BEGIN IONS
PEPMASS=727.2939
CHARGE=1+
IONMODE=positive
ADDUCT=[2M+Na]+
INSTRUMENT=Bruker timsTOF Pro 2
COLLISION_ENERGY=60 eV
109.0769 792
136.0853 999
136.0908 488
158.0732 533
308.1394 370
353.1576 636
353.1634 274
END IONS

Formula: C17H19F3N4O
Smiles: CN(Cc1cccc(C(F)(F)F)c1)C(=O)C1NCCc2c1cnn2C
